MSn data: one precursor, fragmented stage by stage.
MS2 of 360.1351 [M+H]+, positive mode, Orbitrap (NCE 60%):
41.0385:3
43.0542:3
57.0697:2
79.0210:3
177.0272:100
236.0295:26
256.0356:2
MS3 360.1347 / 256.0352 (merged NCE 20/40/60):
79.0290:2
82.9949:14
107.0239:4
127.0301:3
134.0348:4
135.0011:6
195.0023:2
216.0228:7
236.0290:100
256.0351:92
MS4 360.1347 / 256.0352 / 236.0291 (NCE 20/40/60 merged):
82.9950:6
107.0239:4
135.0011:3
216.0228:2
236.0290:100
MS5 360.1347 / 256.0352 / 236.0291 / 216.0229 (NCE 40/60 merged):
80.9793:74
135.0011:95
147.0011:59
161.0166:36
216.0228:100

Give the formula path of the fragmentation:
C16H21F3N3OS+, minus C6H13F gives C10H8F2N3OS+, minus FH gives C10H7FN3OS+, minus FH gives C10H6N3OS+
{"formula": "C16H20F3N3OS", "class": "Azoles / Pyrazoles", "name": "Penthiopyrad", "smiles": "CC(C)CC(C)c1sccc1NC(=O)c1cn(C)nc1C(F)(F)F"}
